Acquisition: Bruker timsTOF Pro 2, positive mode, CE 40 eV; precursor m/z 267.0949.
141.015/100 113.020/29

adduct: [M+H]+
formula: C13H12F2N2O2
smiles: Cc1cc(CN(C)C(=O)c2cc(F)ccc2F)no1
